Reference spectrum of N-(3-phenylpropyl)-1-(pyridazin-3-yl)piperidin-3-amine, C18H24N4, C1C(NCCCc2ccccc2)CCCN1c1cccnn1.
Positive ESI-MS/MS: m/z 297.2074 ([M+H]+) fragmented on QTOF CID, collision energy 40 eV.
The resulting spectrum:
108.0559 0.27 = C5H6N3+, 120.0562 0.09 = C6H6N3+, 134.0717 0.27 = C7H8N3+, 162.1030 1.00 = C9H12N3+
Ion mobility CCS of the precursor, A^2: 163.9
